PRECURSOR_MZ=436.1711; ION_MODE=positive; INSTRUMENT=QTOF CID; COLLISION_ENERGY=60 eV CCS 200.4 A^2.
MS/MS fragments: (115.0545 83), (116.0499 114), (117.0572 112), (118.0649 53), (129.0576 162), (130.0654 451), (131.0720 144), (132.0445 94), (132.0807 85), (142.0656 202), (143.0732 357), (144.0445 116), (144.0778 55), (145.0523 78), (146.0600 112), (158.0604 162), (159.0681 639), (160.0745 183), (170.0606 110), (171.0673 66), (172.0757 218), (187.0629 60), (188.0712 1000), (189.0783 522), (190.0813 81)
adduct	[M+H]+
formula	C21H26FN3O4S
groups	amide, aniline nitrogen, sulfonamide, benzene ring, morpholine, aryl fluoride
smiles	CN(C)S(=O)(=O)c1ccc(N2CCOCC2)c(C(=O)NCCc2ccc(F)cc2)c1
name	5-(dimethylsulfamoyl)-N-[2-(4-fluorophenyl)ethyl]-2-(morpholin-4-yl)benzamide
